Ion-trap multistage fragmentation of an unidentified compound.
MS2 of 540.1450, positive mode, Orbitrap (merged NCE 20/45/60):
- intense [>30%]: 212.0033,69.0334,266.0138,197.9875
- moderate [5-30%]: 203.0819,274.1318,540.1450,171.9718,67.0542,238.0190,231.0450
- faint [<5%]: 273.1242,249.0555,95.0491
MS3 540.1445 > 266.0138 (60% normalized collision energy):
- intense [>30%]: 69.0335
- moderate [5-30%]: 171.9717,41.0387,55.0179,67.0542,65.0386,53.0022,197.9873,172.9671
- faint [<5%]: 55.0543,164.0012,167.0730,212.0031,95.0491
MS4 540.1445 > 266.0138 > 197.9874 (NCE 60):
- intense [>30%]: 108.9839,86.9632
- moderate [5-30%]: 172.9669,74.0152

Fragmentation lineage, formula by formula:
C28H28Cl2N3O4+ -(C15H18N2O3)-> C13H10Cl2NO+ -(C4H4O)-> C9H6Cl2N+
Q: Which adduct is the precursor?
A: [M+H]+
Q: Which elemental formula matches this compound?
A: C28H27Cl2N3O4
Q: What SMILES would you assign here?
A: o1nc(-c2c(Cl)cccc2Cl)c(COC2CCN(c3ccc4c(C(=O)O)cn(C)c4c3)CC2)c1C1CC1
